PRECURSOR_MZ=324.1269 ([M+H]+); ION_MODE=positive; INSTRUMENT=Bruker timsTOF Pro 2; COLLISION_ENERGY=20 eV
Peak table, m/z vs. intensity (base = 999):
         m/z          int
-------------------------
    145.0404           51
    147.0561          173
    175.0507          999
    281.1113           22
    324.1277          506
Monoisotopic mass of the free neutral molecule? 323.1194
Which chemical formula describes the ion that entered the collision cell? C14H16F2N5O2+
Anyone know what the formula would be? C14H15F2N5O2
RDBE: 9
Can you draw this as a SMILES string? COc1ccc(C(=O)N(CC(F)F)C2CC2)cc1-n1cnnn1
